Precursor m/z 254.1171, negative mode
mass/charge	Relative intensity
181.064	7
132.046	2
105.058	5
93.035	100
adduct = [M-H]-
neutral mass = 255.1259
candidate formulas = C12H13N7 (+4.4 ppm), C8H18FN3O5 (+5.2 ppm), C16H17NO2 (-6.1 ppm), C11H23ClFNS (+7.8 ppm), C11H17N3O4 (+9.7 ppm); 19 CHNOPSFCl formulas within 10 ppm
formula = C16H17NO2
smiles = CCC(=O)Nc1cccc(COc2ccccc2)c1
instrument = Bruker timsTOF Pro 2
collision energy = 60 eV
ccs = 166.7
